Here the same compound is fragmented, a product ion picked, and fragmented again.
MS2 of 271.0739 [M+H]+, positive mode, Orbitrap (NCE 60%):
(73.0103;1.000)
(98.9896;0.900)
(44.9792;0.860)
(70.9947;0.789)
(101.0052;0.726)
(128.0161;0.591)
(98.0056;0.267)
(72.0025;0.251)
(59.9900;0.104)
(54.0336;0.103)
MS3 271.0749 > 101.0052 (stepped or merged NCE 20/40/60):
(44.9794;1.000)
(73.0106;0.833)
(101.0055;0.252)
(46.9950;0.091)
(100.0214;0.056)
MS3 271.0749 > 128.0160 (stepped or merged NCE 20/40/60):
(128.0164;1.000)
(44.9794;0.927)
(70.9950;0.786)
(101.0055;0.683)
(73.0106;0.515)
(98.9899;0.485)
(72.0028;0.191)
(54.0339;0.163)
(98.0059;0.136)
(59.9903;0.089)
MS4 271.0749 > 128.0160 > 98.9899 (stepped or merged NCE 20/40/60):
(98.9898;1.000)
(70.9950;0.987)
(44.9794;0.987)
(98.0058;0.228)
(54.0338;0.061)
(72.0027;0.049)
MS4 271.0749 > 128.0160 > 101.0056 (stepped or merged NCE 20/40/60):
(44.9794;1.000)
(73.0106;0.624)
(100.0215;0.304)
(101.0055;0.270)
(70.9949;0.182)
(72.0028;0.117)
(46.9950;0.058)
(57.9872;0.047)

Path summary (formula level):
C11H15N2O4S+ -(C6H9NO3)-> C5H6NOS+ -(CH3N)-> C4H3OS+
C11H15N2O4S+ -(C6H9NO3)-> C5H6NOS+ -(CHN)-> C4H5OS+
FORMULA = C11H14N2O4S
SMILES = COc1nscc1CN(C)C(=O)C1(C(=O)O)CC1
